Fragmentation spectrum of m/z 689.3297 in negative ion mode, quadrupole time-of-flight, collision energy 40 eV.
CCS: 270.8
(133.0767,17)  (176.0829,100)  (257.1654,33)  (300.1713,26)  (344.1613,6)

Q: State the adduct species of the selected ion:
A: [2M-H]-
Q: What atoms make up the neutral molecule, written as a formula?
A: C18H23N3O4
Q: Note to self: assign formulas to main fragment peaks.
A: 300.1713 C17H22N3O2-; 257.1654 C16H21N2O-; 176.0829 C9H10N3O-
Q: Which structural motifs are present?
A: carboxylic acid, amide, urea, benzene ring
Q: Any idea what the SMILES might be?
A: C1Cc2ccc(NC(=O)C3(C(=O)O)CCCCCC3)cc2N1C(N)=O
